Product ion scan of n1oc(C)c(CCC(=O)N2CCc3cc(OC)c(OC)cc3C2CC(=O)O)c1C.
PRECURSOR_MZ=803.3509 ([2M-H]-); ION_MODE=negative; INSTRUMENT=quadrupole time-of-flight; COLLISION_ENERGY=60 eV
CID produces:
abundant (>30%) at m/z 250.109; 357.183.
less abundant (5-30%) at m/z 401.173; 177.092; 167.082.
low abundance (<5%) at m/z 147.045.
CCS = 272.8
